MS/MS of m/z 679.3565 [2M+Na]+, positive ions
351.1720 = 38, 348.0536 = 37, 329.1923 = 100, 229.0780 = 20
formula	C16H28N2O3S
instrument	Bruker timsTOF Pro 2
collision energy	20/40 eV combined
ccs	245.7
